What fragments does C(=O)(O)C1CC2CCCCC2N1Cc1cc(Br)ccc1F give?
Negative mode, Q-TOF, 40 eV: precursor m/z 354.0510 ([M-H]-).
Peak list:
- abundant: 78.919, 183.952, 306.050
- less abundant: 183.956
- low abundance: 196.963, 210.937
CCS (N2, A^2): 174.0
